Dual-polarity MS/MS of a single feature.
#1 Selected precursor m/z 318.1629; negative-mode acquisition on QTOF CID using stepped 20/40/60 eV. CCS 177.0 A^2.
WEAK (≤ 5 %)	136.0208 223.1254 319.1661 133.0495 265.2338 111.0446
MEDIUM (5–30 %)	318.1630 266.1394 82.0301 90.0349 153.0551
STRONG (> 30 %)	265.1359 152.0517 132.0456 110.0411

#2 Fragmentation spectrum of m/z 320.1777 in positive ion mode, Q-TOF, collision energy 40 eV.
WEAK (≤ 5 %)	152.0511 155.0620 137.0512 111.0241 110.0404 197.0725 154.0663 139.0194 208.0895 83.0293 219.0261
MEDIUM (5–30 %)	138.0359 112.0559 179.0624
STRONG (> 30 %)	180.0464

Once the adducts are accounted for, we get 319.1702 from 318.1629 as [M-H]-, 319.1704 from 320.1777 as [M+H]+.
- Molecular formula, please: C17H22FN3O2
- Note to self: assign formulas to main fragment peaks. from the [M+H]+ precursor, 180.0464 C9H7FNO2+, 179.0624 C9H8FN2O+, 152.0511 C8H7FNO+, 138.0359 C7H5FNO+, 112.0559 C6H7FN+
- Write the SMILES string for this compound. C(C)(=O)Nc1ccc(F)c(C(=O)N(CCC#N)CC(C)(C)C)c1
